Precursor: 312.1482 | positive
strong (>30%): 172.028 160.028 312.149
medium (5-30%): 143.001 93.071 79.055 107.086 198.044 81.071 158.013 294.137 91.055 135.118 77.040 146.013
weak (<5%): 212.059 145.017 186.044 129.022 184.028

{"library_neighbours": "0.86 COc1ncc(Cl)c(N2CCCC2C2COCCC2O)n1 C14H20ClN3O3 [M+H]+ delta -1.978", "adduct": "[M+H]+", "candidate_formulas": "C13H27ClNO3P (-2.5 ppm), C15H22ClN3O2 (+2.8 ppm), C11H15F2N9 (-3.0 ppm), C10H20ClF2N7 (-8.9 ppm); 28 CHNOPSFCl formulas within 10 ppm", "formula": "C15H22ClN3O2", "rdbe": "6", "groups": "alcohol, methoxy, pyrrolidine, pyrimidine, aryl chloride", "smiles": "COc1ncc(Cl)c(N2CCCC2C2CCCCC2O)n1", "instrument": "Bruker timsTOF Pro 2", "collision_energy": "40 eV", "ccs": "168.3"}
